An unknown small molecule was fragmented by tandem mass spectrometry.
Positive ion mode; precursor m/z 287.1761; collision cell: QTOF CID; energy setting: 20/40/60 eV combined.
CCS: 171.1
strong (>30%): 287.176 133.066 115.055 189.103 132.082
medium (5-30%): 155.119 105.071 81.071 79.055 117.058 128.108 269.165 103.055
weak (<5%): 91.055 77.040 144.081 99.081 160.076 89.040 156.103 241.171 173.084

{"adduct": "[M+H-H2O]+", "formula": "C17H24N2O3", "smiles": "O=C(CCC(C)C)NCC(=O)NC1c2ccccc2CC1O"}
